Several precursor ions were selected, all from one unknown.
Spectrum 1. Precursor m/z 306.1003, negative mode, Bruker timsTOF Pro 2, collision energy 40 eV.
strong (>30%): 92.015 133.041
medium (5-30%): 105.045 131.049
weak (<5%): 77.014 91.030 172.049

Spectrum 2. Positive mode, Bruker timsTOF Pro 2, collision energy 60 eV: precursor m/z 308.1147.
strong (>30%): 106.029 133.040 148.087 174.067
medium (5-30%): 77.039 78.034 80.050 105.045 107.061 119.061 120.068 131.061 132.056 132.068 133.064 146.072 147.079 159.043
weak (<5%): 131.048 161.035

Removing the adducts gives 307.1076 from 306.1003 as [M-H]-; 307.1074 from 308.1147 as [M+H]+.
formula	C16H13N5O2
fragments	from the [M+H]+ precursor, 174.067 C9H8N3O+; 148.087 C8H10N3+; 146.072 C8H8N3+; 133.040 C7H5N2O+; 105.045 C6H5N2+
smiles	Cn1cnc2cc(NC(=O)c3cc(-c4ccco4)[nH]n3)ccc21
